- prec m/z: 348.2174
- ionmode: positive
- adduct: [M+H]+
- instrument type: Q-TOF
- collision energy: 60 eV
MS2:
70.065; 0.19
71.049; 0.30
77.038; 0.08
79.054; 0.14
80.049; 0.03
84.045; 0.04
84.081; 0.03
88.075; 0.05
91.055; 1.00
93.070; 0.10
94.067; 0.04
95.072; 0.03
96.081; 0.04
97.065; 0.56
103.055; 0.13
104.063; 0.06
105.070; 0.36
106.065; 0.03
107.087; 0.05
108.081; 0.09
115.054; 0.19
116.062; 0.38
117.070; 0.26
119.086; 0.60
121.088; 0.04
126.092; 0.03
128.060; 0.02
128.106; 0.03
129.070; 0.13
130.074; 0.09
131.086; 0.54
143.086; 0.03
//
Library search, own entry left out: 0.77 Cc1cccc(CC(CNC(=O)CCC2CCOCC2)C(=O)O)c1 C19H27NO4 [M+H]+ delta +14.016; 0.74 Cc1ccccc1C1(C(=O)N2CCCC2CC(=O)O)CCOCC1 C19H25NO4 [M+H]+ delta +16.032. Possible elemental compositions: C20H29NO4 (+1.3 ppm), C18H31F2NOS (+2.0 ppm), C14H30N5O3P (+4.3 ppm); 21 CHNOPSFCl formulas within 10 ppm. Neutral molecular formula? C20H29NO4. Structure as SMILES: Cc1ccc(C(C)C(O)C(=O)N2CC(C)OC3(CCOC3C)C2)cc1.
